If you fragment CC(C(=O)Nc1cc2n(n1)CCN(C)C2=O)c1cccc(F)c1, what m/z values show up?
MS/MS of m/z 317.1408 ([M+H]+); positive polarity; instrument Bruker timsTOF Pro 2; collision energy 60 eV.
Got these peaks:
Tall [30-100%]: m/z 77.039 / 103.055 / 123.061
Medium [5-30%]: m/z 93.046 / 96.056 / 110.035 / 110.072
Short [0-5%]: m/z 83.061 / 95.030 / 102.047 / 121.045 / 167.094
